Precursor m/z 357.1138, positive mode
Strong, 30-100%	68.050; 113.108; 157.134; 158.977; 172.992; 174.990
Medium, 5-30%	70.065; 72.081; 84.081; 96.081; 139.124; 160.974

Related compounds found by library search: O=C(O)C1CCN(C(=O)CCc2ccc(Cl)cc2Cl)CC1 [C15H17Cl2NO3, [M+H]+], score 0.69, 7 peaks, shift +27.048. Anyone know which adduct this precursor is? [M+H]+. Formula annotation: C17H22Cl2N2O2. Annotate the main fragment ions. 172.992 C8H7Cl2+, 158.977 C7H5Cl2+, 157.134 C8H17N2O+, 113.108 C6H13N2+, 68.050 C4H6N+. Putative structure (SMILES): Clc1ccc(CCC(=O)N2CC(O)C(N3CCCC3)C2)c(Cl)c1. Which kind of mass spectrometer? Bruker timsTOF Pro 2. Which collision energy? 40 eV. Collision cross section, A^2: 170.5.
